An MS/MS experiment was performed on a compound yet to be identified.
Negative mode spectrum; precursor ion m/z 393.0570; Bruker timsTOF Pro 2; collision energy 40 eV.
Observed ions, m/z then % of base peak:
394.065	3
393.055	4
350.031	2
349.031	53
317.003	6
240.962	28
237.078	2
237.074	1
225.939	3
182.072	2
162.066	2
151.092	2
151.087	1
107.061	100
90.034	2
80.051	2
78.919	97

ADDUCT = [M-H]-
FORMULA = C16H19BrN4O3
GROUPS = amide; methoxy; pyridine; pyrazole; aryl bromide
SMILES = n1cc(Br)cc(CNC(=O)c2n[nH]c3c2CC(C)OC3C)c1OC
